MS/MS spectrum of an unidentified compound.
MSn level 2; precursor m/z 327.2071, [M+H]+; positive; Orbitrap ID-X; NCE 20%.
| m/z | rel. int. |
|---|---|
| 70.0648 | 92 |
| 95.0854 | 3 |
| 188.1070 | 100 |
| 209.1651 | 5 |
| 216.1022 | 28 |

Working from [M+H]+: M = 327.2071 - 1.0073 = 326.1998 Da.
Elemental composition C20H26N2O2 (+1.2 ppm, RDBE 9), picked from 14 formulas within 5 ppm.
The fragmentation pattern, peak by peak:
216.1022 C13H14NO2+, loss of C7H13N
209.1651 C12H21N2O+, loss of C8H6O
188.1070 C12H14NO+, loss of C8H13NO
95.0854 C7H11+, loss of C13H16N2O2
70.0648 C4H8N+, loss of C16H19NO2; pyrrolinium (proline/pyrrolidine immonium)
Cleaved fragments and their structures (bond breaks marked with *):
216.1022 *C(=O)C1CCCN1C(=O)Cc1ccccc1
209.1651 *N1CCCC1C(=O)NCC1(C2CC2)CC1
188.1070 *C1CCCN1C(=O)Cc1ccccc1
95.0854 *CC1(C2CC2)CC1
The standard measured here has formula C20H26N2O2 and structure O=C(NCC1(C2CC2)CC1)C1CCCN1C(=O)Cc1ccccc1.
